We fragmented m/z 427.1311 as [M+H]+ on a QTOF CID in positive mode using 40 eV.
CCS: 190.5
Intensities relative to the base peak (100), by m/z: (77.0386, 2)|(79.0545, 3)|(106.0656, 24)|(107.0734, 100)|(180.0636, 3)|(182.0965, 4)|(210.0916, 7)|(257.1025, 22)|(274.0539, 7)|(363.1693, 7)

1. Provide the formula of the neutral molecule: C20H21F3N2O3S
2. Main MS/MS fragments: 274.0539 C14H12NO3S+, 107.0734 C7H9N+, 106.0656 C7H8N+
3. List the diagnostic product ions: 77.0386 = phenyl
4. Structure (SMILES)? Cc1cccc(NS(=O)(=O)c2cccc(C(=O)N3CCCC(C(F)(F)F)C3)c2)c1
